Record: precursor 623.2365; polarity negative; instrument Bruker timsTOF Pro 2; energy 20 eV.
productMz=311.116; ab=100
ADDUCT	[2M-H]-
NEUTRAL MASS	312.1222
FORMULA	C16H16N4O3
FRAGMENTS	311.116 C16H15N4O3-
